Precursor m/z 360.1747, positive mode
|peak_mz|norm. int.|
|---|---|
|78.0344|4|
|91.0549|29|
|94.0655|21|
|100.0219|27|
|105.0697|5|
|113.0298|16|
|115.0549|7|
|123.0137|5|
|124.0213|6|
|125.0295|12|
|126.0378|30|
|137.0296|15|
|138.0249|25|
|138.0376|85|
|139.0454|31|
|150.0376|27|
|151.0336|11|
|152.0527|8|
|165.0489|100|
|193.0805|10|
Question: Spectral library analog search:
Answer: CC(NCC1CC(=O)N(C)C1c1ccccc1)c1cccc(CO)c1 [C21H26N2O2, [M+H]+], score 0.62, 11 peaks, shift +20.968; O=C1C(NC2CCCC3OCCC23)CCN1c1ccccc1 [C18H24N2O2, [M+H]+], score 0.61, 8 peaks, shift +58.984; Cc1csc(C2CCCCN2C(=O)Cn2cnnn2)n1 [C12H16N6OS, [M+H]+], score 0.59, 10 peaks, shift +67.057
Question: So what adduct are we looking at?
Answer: [M+H]+
Question: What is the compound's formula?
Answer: C19H25N3O2S
Question: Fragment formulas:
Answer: 165.0489 C8H9N2S+; 139.0454 C7H9NS+; 138.0376 C7H8NS+
Question: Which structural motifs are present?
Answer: amide, tertiary amine, benzene ring, pyrrolidine, thiazole
Question: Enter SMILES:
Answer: C1CC(NC(C)=O)(c2nc(C)cs2)CN1CCOc1cccc(C)c1
Question: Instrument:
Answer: Bruker timsTOF Pro 2
Question: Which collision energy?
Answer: 60 eV
Question: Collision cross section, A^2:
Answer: 188.1
